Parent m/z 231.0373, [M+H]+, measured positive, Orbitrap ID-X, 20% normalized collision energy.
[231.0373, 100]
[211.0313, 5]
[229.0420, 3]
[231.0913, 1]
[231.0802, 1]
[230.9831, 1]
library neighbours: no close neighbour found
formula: C9H5F3N2O2
fragments: 211.0313 C9H5F2N2O2+
neutral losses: FH (hydrogen fluoride) to 211.0313
smiles: O=C(O)c1ccc2nc(C(F)(F)F)cn2c1
